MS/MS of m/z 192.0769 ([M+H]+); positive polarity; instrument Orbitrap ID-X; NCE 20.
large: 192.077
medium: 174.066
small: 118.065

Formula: C9H9N3O2
Smiles: Cn1cccc1-c1cc(C(=O)O)[nH]n1
Name: 3-(1-methyl-1H-pyrrol-2-yl)-1H-pyrazole-5-carboxylic acid
